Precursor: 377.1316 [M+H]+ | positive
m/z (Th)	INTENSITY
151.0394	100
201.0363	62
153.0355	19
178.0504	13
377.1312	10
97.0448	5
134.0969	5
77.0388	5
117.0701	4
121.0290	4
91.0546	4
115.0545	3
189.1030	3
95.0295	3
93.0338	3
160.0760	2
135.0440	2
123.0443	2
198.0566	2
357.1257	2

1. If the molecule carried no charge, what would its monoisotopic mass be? 376.1235
2. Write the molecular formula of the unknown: C19H18F2N2O4
3. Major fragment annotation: 201.0363 C9H7F2O3+, 178.0504 C9H8NO3+, 151.0394 C8H7O3+
4. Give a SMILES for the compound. O=C(NCc1cc2c(cc1OC(F)F)OCO2)NCC1Cc2ccccc21
5. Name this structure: 3-({bicyclo[4.2.0]octa-1,3,5-trien-7-yl}methyl)-1-{[6-(difluoromethoxy)-1,3-dioxaindan-5-yl]methyl}urea
6. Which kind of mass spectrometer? Bruker timsTOF Pro 2
7. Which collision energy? 20/40/60 eV combined
8. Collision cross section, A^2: 180.9
